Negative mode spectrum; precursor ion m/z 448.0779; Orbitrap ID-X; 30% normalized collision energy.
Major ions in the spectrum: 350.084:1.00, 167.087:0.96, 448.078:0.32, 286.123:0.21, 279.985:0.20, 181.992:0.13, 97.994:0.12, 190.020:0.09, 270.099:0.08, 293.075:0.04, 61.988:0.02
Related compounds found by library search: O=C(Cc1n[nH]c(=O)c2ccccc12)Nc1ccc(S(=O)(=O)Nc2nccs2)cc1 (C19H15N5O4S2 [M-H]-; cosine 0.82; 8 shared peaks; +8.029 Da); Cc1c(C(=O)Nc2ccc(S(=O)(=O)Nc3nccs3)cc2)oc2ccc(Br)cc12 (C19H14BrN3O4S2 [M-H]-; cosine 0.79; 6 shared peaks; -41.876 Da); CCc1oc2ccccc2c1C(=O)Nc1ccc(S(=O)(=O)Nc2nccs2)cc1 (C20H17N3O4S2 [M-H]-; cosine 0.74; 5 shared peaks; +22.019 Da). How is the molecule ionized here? [M-H]-. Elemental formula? C23H19N3O3S2. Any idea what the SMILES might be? O=C(Nc1ccc(S(=O)(=O)Nc2nccs2)cc1)C(c1ccccc1)c1ccccc1.
